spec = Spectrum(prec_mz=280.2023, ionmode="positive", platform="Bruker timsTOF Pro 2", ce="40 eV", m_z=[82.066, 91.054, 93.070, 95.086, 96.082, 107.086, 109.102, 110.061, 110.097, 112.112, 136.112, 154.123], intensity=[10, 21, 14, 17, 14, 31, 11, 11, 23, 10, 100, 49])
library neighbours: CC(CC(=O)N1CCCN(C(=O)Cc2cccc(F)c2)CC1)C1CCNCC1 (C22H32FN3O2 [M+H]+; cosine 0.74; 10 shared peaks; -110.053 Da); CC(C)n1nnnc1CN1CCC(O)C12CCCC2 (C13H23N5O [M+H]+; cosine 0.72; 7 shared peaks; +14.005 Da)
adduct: [M+H]+
candidate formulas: C8H25N9S (-1.2 ppm), C15H25N3O2 (+1.2 ppm), C12H26FN3O3 (-2.9 ppm), C10H26ClN7 (+4.3 ppm), C13H30NO3P (-4.7 ppm); 8 CHNOPSFCl formulas within 10 ppm
formula: C15H25N3O2
smiles: CCc1noc(C)c1NC(=O)CC(C)C1CCNCC1
